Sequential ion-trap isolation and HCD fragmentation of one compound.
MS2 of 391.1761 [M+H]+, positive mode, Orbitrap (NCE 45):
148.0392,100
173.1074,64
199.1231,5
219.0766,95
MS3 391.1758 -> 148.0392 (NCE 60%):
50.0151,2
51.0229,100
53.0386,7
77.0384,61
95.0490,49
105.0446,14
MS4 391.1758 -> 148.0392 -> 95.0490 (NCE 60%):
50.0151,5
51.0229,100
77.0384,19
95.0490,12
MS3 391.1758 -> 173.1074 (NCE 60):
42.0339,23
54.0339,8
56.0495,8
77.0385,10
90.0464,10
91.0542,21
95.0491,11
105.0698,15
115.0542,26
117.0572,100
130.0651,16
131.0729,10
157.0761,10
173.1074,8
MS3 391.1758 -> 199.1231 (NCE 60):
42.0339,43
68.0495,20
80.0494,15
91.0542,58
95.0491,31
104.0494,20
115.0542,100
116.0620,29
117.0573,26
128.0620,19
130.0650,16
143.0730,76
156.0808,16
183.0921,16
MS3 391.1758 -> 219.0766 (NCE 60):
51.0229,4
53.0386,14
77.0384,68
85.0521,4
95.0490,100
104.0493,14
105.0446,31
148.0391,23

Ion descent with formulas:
C22H23N4O3+ -(C14H17N3O)-> C8H6NO2+
C22H23N4O3+ -(C11H10N2O3)-> C11H13N2+
C22H23N4O3+ -(C9H8N2O3)-> C13H15N2+
C22H23N4O3+ -(C11H12N2)-> C11H11N2O3+
What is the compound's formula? C22H22N4O3
SMILES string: Cc1nn(CCNC(=O)Cn2c(=O)oc3ccccc32)c(C)c1-c1ccccc1
